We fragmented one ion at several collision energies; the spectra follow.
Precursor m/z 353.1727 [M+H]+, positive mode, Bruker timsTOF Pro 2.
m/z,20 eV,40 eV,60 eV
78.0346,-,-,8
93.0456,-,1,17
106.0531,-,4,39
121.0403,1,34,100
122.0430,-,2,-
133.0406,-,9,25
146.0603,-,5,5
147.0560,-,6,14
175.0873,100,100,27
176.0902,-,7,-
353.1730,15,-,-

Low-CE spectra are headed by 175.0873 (C10H11N2O+); high-CE spectra are headed by 121.0403 (C6H5N2O+).
Note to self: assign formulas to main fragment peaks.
175.0873 C10H11N2O+, 147.0560 C8H7N2O+, 133.0406 C7H5N2O+, 121.0403 C6H5N2O+, 106.0531 C6H6N2+, 93.0456 C5H5N2+
Give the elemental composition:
C18H20N6O2
Report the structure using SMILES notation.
C(=O)(NCCc1nnc(-c2ccco2)[nH]1)c1ccc(NCC2CC2)nc1
